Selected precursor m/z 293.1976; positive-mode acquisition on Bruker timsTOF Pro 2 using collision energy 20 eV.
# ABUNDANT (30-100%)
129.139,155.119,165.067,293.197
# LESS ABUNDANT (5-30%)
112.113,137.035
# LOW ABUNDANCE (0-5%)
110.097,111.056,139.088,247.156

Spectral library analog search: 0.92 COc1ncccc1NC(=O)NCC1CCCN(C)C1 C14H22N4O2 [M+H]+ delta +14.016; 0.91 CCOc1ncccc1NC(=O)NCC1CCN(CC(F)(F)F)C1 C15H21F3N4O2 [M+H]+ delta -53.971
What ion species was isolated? [M+H]+
If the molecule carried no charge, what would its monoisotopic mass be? 292.1899
Which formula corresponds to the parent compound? C15H24N4O2
What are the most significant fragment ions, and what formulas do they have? 165.067 C8H9N2O2+, 155.119 C8H15N2O+, 137.035 C6H5N2O2+, 129.139 C7H17N2+, 112.113 C7H14N+
Substructures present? tertiary amine, urea, pyridine, piperidine
Structure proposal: CCOc1ncccc1NC(=O)NCC1CCCN(C)C1
